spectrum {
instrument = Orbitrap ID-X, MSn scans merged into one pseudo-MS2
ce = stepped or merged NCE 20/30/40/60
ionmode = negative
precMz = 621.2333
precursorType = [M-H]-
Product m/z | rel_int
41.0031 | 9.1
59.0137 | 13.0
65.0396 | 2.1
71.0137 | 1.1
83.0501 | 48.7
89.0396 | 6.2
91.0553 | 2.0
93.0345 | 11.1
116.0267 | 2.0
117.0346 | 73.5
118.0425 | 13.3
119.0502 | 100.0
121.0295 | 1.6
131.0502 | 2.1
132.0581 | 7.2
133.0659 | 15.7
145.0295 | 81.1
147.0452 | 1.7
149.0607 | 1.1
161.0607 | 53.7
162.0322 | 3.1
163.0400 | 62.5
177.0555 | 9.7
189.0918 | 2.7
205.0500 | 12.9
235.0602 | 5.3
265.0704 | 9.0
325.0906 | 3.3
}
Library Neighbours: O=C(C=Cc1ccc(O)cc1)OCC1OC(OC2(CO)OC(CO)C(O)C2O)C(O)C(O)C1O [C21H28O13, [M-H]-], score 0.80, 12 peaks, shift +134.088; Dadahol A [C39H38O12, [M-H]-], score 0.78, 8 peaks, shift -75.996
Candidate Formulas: C29H39ClN4O9 (0.0 ppm), C34H38O11 (-1.3 ppm), C26H41F6N2O4PS (-3.7 ppm); 385 CHNOPSFCl formulas within 5 ppm
Formula: C34H38O11
Precursor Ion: C34H37O11-
Diagnostic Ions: 163.0400 = coumarate; 59.0137 = acetate or sugar cross-ring ion
Class: Diarylheptanoids / Linear diarylheptanoids
Groups: ester; ketone; phenol; alcohol; glycoside; benzene ring
Smiles: Oc1ccc(CCC(=O)CC(CCc2ccc(O)cc2)OC2OC(COC(=O)C=Cc3ccc(O)cc3)C(O)C(O)C2O)cc1
